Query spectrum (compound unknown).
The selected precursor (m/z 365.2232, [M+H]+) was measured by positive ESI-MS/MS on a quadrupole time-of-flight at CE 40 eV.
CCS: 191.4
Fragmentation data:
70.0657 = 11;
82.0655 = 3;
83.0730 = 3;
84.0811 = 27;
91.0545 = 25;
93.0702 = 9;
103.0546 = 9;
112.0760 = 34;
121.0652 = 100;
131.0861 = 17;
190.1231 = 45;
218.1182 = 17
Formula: C23H28N2O2
Molecular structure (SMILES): C(Oc1ccccc1CNCC1(c2ccccc2)CC1)C(=O)N1CCCC1
